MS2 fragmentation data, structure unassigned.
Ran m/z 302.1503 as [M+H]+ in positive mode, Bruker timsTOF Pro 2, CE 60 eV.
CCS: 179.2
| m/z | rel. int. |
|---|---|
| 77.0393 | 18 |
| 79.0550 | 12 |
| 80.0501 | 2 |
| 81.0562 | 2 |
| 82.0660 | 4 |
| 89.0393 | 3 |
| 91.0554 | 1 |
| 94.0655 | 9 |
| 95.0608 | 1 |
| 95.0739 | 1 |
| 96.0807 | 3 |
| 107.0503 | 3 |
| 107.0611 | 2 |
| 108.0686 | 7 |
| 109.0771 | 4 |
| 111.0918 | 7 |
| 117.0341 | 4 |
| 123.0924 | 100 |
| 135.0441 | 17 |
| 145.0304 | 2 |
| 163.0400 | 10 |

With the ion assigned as [M+H]+, the free molecule has mass 302.1503 - 1.0073 = 301.1430.
Accurate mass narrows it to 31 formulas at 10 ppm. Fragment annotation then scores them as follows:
C9H19N9OS -1.0 ppm, 99%
C16H19N3O3 +1.3 ppm, 99%
C9H16FN9O2 +6.4 ppm, 99%
Tied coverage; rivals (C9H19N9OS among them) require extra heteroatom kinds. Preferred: C16H19N3O3, +1.3 ppm, RDBE 9.
Peak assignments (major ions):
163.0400 C9H7O3+, loss of C7H13N3
135.0441 C8H7O2+, loss of C8H13N3O
123.0924 C7H11N2+, loss of C9H9NO3
108.0686 C6H8N2+, loss of C10H12NO3
94.0655 C6H8N+, loss of C10H12N2O3
79.0550 C6H7+, loss of C10H13N3O3
77.0393 C6H5+, loss of C10H15N3O3; phenyl
Fragments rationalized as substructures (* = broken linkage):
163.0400 *C(=O)c1ccc(C)c(C(=O)O)c1
135.0441 *c1ccc(C)c(C(=O)O)c1
123.0924 *Cc1c(C)nn(C)c1C
108.0686 *c1c(C)nn(C)c1C
Compound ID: 2-methyl-5-{[(1,3,5-trimethyl-1H-pyrazol-4-yl)methyl]carbamoyl}benzoic acid; molecular formula C16H19N3O3; SMILES Cc1ccc(C(=O)NCc2c(C)nn(C)c2C)cc1C(=O)O
